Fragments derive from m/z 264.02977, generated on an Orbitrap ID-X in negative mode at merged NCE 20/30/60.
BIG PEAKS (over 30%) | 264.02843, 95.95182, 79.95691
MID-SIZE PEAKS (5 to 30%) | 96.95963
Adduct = [M-H]-
Neutral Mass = 265.0369
Formula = C7H11N3O6S
Diagnostic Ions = 96.95963 = hydrogen sulfate, 79.95691 = SO3 radical anion
Rdbe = 4
Class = Organic acids and derivatives > Carboxylic acids and derivatives > Amino acids, peptides, and analogues
Name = Avibactam
Smiles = NC(=O)C1CCC2CN1C(=O)N2OS(=O)(=O)O
